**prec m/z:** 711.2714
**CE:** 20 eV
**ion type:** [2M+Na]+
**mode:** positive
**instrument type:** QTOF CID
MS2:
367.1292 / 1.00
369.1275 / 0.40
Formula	C18H21ClN4O
